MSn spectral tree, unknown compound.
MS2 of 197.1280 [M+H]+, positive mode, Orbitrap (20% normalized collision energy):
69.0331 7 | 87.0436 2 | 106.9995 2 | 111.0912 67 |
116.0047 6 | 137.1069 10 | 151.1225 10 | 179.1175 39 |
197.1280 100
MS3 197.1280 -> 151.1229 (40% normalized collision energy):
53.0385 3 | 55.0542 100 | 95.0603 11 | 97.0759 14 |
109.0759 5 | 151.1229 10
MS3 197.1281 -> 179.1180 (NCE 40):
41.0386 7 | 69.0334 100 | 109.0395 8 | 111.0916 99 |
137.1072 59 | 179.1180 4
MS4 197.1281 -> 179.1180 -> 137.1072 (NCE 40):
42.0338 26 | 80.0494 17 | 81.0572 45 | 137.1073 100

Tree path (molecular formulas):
C10H17N2O2+ -(CH2O2)-> C9H15N2+
C10H17N2O2+ -(H2O)-> C10H15N2O+ -(C2H2O)-> C8H13N2+
Which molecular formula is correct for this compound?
C10H16N2O2
Any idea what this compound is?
3-(3,4,5-Trimethyl-pyrazol-1-yl)-butyric acid
Report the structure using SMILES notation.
Cc1nn(C(C)CC(=O)O)c(C)c1C
